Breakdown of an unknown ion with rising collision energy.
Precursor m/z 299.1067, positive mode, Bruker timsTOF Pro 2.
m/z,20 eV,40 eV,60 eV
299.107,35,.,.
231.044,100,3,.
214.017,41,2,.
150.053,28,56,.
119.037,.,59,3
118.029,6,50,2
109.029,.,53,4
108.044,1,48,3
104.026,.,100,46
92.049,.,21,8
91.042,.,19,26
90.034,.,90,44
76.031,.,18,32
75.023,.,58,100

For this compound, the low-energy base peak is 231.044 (C8H11N2O4S+) and the high-energy base peak is 75.023 (C6H3+).
Note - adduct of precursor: [M+H]+
From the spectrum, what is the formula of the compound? C13H18N2O4S
What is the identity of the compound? 3-(cyclopentylsulfamoyl)-N-methoxybenzamide
Write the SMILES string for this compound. CONC(=O)c1cccc(S(=O)(=O)NC2CCCC2)c1
